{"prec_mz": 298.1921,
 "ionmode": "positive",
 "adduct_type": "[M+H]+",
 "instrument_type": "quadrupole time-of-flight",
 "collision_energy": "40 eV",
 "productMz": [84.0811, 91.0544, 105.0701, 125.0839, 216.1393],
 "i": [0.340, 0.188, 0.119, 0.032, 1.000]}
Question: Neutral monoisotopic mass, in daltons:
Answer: 297.1841
Question: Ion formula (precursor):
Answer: C18H24N3O+
Question: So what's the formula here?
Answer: C18H23N3O
Question: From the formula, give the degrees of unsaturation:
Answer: 9
Question: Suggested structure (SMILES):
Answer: C1(Cn2ccnc2C)CCCN1C(=O)CCc1ccccc1
